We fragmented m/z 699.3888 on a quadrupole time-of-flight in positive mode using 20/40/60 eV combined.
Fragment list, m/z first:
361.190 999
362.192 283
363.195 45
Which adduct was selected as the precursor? [2M+Na]+
Neutral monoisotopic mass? 338.1994
Q: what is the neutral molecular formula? C21H26N2O2
Report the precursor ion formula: C42H52N4NaO4+
Exercise: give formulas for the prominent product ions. 361.190 C21H26N2NaO2+
